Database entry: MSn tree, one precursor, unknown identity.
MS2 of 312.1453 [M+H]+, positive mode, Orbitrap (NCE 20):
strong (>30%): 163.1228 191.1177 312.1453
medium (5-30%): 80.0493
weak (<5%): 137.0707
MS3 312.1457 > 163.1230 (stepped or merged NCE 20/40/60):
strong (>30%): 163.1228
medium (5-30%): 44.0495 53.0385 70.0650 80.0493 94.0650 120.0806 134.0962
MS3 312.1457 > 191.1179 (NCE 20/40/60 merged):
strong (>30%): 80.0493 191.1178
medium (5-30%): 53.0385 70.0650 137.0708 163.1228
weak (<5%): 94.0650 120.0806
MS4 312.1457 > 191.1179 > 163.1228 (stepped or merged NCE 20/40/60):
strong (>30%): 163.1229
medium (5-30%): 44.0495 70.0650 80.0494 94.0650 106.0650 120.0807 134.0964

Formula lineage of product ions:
C16H18N5O2+ -(C6H3N3O2)-> C10H15N2+
C16H18N5O2+ -(C5H3N3O)-> C11H15N2O+ -(CO)-> C10H15N2+
FORMULA	C16H17N5O2
SMILES	N#Cc1nccnc1OC1CCCN(C(=O)Cn2cccc2)C1
